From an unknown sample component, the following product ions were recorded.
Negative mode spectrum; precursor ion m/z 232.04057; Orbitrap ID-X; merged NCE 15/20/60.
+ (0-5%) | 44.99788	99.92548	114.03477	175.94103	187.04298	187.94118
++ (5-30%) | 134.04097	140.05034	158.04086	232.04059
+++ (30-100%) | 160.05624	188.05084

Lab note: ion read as [M-H]-, so M = 232.04057 + 1.0073 = 233.0478 Da.
With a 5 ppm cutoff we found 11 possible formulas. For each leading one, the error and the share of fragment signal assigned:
C6H9FN5O2P +0.2 ppm, 75%
C15H7NO2 +0.7 ppm, 58%
C12H8FNO3 -4.2 ppm, 97%
m/z 160.05624 cannot arise from C6H9FN5O2P, but from C12H8FNO3 it is readily C10H7FN-.
Highest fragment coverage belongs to C12H8FNO3, which deviates by -4.2 ppm and has RDBE 9.
Interpreting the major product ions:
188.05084 C11H7FNO-, loss of carbon dioxide (CO2)
187.04298 C11H6FNO-, loss of CHO2
160.05624 C10H7FN-, loss of C2O3
158.04086 C10H5FN-, loss of C2H2O3
140.05034 C10H6N-, loss of C2HFO3
Record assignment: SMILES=O=C(O)c1ccc(=O)n(-c2ccc(F)cc2)c1; formula=C12H8FNO3
